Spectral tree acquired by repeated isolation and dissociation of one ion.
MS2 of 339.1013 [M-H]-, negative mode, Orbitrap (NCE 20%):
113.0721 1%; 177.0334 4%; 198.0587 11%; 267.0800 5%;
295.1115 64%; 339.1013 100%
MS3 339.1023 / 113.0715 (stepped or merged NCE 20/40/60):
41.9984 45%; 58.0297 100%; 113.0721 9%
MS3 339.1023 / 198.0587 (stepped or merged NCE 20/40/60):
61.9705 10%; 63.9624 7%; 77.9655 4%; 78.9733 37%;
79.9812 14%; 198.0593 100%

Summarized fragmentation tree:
C15H19N2O5S-, minus C10H10O4S gives C5H9N2O-
C15H19N2O5S-, minus C6H7NO3 gives C9H12NO2S-
{"formula": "C15H20N2O5S", "smiles": "CC(C)c1ccc(C(=O)O)cc1S(=O)(=O)N1CCNC(=O)CC1"}
